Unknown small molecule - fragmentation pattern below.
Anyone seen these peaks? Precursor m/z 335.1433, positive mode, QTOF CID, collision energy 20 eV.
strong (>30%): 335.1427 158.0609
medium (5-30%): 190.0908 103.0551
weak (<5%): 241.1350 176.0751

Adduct [M+H]+ -> M = 335.1433 - 1.0073 = 334.1360 Da
Taking C17H22N2O3S from the 62 candidates at 10 ppm (+2.7 ppm error, RDBE 8).
Sub-formulas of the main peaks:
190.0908 C8H16NO2S+, loss of C9H7NO
158.0609 C10H8NO+, loss of C7H15NO2S
Bond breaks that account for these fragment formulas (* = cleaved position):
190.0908 *CN1CCCCC1CS(C)(=O)=O
158.0609 *Cc1ncc(-c2ccccc2)o1
We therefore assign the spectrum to CS(=O)(=O)CC1CCCCN1Cc1ncc(-c2ccccc2)o1, a compound of formula C17H22N2O3S.
